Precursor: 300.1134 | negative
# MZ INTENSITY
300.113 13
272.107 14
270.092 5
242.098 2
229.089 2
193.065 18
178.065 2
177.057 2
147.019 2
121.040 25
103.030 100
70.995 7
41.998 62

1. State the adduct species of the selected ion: [M-H]-
2. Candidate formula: C19H15N3O
3. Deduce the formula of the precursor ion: C19H14N3O-
4. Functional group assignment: amide; benzene ring; pyridine
5. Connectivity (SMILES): c1cc2c3c(ccc(C=NNC(=O)c4cccnc4)c3c1)CC2
6. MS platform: Orbitrap ID-X
7. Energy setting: NCE 45%
